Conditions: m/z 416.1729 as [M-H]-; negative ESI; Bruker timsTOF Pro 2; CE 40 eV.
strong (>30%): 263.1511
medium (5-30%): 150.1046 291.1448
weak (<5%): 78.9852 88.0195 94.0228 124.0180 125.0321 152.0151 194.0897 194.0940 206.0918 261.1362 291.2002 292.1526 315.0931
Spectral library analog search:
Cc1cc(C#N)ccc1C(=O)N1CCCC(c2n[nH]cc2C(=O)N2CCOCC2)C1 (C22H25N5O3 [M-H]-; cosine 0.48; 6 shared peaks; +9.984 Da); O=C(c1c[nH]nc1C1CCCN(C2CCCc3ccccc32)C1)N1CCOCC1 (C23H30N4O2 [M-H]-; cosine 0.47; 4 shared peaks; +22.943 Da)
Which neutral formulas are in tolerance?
C17H37Cl2N3S2 (-1.0 ppm), C20H24FN5O4 (-2.5 ppm), C19H31NO7S (-4.7 ppm); 116 CHNOPSFCl formulas within 10 ppm
What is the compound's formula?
C20H24FN5O4
Which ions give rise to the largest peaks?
263.1511 C13H19N4O2-; 261.1362 C13H17N4O2-; 194.0940 C9H12N3O2-
Any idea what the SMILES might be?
O=C(c1c[nH]nc1C1CCCN(Cc2c(F)cccc2[N+](=O)[O-])C1)N1CCOCC1
